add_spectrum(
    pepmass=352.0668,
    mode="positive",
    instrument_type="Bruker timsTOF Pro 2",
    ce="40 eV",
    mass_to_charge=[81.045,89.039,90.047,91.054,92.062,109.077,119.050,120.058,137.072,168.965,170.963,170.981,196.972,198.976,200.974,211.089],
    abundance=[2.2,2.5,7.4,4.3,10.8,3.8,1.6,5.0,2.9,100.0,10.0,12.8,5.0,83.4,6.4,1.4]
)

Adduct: [M+H]+
Neutral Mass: 351.0582
Precursor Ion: C15H19BrN3O2+
Diagnostic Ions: 91.054 = benzyl/tropylium
Formula: C15H18BrN3O2
Groups: methoxy, secondary amine, benzene ring, pyrazole, aryl bromide
Smiles: COc1ccc(Br)cc1CNC1CCOC1c1ccn[nH]1
Name: (2S,3S)-N-[(5-bromo-2-methoxyphenyl)methyl]-2-(1H-pyrazol-5-yl)oxolan-3-amine
